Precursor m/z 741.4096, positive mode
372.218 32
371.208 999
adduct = [2M+H]+
neutral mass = 370.2005
formula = C20H26N4O3
fragments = 371.208 C20H27N4O3+
instrument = Bruker timsTOF Pro 2
collision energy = 20 eV
ccs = 284.9
